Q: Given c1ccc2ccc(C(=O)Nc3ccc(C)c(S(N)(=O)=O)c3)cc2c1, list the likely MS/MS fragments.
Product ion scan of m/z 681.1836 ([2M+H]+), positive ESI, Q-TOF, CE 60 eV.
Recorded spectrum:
260.108;999 155.050;155 228.996;55 242.098;22
CCS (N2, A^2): 249.6
